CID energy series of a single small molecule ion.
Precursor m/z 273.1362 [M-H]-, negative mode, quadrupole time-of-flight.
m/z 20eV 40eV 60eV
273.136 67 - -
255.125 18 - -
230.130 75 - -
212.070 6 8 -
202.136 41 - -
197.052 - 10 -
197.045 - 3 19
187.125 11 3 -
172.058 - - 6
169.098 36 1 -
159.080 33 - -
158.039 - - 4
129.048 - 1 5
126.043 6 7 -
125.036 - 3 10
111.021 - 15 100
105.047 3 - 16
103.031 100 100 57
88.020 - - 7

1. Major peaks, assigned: 255.125 C14H15N4O-; 230.130 C13H16N3O-; 202.136 C12H16N3-; 187.125 C12H15N2-; 169.098 C8H13N2O2-; 125.036 C5H5N2O2-; 105.047 C6H5N2-; 103.031 C6H3N2-
2. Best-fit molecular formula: C14H18N4O2
3. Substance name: 2-[(5-cyanopyridin-2-yl)formamido]-2-ethyl-3-methylbutanamide
4. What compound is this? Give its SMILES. CCC(NC(=O)c1ccc(C#N)cn1)(C(N)=O)C(C)C
